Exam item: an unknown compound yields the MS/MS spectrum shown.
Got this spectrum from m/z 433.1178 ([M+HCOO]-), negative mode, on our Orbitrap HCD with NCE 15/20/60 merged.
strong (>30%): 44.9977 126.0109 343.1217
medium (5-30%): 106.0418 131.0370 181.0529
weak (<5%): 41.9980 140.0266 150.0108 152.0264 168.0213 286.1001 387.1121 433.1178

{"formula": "C20H21ClN2O4", "smiles": "CCOc1ccc(CC(=O)NCC2CN(c3ccc(Cl)cc3)C(=O)O2)cc1"}
